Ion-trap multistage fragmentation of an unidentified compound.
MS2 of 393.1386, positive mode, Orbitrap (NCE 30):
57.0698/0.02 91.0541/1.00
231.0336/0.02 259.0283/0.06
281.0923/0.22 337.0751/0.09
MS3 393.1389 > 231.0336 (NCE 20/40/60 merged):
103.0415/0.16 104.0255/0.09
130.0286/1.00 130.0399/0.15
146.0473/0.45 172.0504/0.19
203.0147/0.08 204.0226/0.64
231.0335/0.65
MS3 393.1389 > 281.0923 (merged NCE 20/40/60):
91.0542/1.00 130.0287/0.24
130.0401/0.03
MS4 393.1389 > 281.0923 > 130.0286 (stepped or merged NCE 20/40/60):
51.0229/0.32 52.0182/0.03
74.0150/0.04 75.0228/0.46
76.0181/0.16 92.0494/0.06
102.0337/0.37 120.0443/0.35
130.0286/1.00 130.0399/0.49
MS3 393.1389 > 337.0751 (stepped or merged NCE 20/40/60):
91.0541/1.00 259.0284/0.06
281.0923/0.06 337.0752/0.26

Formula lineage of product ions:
C21H21N4O2S+ -(C11H14O)-> C10H7N4OS+
C21H21N4O2S+ -(C4H8)-> C17H13N4O2S+
ADDUCT: [M+H]+
FORMULA: C21H20N4O2S
NAME: 2-benzyl-4-[5-(butan-2-ylsulfanyl)-1,3,4-oxadiazol-2-yl]-1,2-dihydrophthalazin-1-one
SMILES: CCC(C)Sc1nnc(-c2nn(Cc3ccccc3)c(=O)c3ccccc23)o1
